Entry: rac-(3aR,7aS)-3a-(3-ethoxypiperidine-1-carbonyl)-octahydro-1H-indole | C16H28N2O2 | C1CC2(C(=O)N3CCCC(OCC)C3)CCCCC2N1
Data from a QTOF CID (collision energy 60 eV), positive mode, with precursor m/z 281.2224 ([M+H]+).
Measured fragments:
mz,intensity
67.055,7
77.039,5
79.055,11
80.051,8
81.071,9
82.066,18
84.081,10
91.055,4
93.071,5
94.066,5
95.074,5
95.086,39
96.083,10
107.086,2
122.097,14
124.112,100
CCS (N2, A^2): 166.4
